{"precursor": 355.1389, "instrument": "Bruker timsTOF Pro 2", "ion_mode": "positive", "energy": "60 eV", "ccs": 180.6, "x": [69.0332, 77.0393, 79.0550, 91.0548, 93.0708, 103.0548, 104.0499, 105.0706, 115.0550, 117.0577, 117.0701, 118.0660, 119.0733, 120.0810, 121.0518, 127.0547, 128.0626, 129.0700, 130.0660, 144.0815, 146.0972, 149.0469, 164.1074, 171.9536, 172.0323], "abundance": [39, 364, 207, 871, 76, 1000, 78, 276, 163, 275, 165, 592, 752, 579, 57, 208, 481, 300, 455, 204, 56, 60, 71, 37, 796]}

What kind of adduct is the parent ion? [M+H]+
Predicted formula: C16H17F3N4O2
Name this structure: N-[1-methyl-3-(trifluoromethyl)-1H-pyrazol-4-yl]-2-phenylmorpholine-4-carboxamide
Proposed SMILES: Cn1cc(NC(=O)N2CCOC(c3ccccc3)C2)c(C(F)(F)F)n1
